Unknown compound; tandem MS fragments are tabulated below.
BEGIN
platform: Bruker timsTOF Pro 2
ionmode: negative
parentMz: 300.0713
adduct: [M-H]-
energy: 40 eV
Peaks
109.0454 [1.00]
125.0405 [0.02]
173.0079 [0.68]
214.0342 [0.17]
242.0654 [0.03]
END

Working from [M-H]-: M = 300.0713 + 1.0073 = 301.0786 Da.
Considering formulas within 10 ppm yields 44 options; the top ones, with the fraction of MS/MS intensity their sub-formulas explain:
C11H10F3N5O2 -0.3 ppm, 100%
C13H16FNO4S +0.6 ppm, 100%
C14H9F2N5O +3.5 ppm, 100%
C10H14F3NO6 +4.2 ppm, 100%
Equal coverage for C13H16FNO4S and C11H10F3N5O2 in the MS/MS; the formula we report is C13H16FNO4S (+0.6 ppm, RDBE 6).
Identify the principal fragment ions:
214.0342 C9H9FNO2S-, loss of C4H6O2
173.0079 C7H6FO2S-, loss of C6H9NO2
109.0454 C7H6F-, loss of C6H9NO4S
Portions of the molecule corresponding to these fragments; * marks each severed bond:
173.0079 *S(=O)(=O)c1ccc(F)c(C)c1
109.0454 *c1ccc(F)c(C)c1
Thus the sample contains 2-(N-cyclobutyl-4-fluoro-3-methylbenzenesulfonamido)acetic acid (C13H16FNO4S), drawn as Cc1cc(S(=O)(=O)N(CC(=O)O)C2CCC2)ccc1F.
